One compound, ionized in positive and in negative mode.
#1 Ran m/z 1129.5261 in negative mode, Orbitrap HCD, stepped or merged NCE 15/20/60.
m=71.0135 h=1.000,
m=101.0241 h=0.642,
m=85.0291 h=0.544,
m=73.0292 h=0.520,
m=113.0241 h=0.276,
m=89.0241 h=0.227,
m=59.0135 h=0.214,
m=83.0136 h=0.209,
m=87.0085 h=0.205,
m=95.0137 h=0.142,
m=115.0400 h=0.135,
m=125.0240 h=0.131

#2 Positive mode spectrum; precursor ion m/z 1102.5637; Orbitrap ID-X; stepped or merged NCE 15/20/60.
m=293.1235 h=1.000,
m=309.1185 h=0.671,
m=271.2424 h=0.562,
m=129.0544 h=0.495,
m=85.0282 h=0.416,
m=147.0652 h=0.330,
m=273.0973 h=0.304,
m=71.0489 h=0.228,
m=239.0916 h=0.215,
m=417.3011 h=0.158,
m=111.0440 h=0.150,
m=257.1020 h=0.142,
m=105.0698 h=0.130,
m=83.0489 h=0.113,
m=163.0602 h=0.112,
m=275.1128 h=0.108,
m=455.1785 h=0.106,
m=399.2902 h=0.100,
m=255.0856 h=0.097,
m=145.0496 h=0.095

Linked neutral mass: 1084.5279 from 1129.5261 as [M+HCOO]-; 1084.5299 from 1102.5637 as [M+NH4]+
1. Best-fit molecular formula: C50H84O25
2. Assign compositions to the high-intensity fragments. from the [M+NH4]+ precursor, 309.1185 C12H21O9+; 293.1235 C12H21O8+; 147.0652 C6H11O4+; 129.0544 C6H9O3+; 85.0282 C4H5O2+
3. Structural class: Lipids and lipid-like molecules > Prenol lipids > Terpene glycosides
4. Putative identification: Capsianoside ii
5. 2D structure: C=CC(C)(CCC=C(C)CCC=C(C)CCC=C(C)COC1OC(C)C(O)C(OC2OC(COC3OC(C)C(O)C(O)C3O)C(O)C(O)C2O)C1O)OC1OC(CO)C(O)C(O)C1OC1OC(CO)C(O)C(O)C1O
6. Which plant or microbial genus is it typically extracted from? Capsicum
